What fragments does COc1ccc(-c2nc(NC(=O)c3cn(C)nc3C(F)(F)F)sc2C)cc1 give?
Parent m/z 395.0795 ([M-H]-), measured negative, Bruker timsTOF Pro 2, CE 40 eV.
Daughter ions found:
Big peaks (over 30%): 217.034,149.034 [C5H4F3N2-]
Mid-size peaks (5 to 30%): 380.058 [C16H11F3N4O2S-],174.029 [C6H3F3N3-],109.021 [C5H2FN2-]
Small peaks (up to 5%): 395.081 [C17H14F3N4O2S-],352.075,203.029
Collision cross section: 199.1
